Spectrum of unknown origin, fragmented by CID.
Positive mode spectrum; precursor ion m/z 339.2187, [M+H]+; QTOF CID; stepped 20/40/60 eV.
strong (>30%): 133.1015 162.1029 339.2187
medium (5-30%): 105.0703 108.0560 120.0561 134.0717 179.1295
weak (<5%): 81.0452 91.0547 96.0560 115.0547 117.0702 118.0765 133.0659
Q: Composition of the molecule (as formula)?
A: C20H26N4O
Q: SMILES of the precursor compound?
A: Cc1cc(C)c(CC(=O)NCC2CCCN2c2cccnn2)c(C)c1
